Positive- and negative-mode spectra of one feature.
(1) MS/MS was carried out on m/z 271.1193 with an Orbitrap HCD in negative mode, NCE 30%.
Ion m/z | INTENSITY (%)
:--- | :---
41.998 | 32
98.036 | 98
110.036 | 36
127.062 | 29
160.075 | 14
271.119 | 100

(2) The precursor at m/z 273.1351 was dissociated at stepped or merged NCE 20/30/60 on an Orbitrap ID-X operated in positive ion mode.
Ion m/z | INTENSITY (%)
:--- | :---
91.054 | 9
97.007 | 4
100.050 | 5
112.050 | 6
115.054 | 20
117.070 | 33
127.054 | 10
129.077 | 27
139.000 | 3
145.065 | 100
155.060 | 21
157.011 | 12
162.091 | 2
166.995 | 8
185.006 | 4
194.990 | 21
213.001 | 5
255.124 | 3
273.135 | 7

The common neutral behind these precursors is 272.1266 from 271.1193 as [M-H]-; 272.1278 from 273.1351 as [M+H]+.
formula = C14H16N4O2
fragments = from the [M+H]+ precursor, 145.065 C10H9O+; 129.077 C4H9N4O+; 127.054 C10H7+; 117.070 C9H9+; 115.054 C9H7+
smiles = C(=O)(NCCc1n[nH]c(=O)[nH]1)C1CC1c1ccccc1
